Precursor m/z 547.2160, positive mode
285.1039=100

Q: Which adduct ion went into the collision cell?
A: [2M+Na]+
Q: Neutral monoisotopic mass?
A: 262.1140
Q: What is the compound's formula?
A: C14H18N2OS
Q: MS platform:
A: Bruker timsTOF Pro 2
Q: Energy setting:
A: stepped 20/40/60 eV
Q: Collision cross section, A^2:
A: 227.4
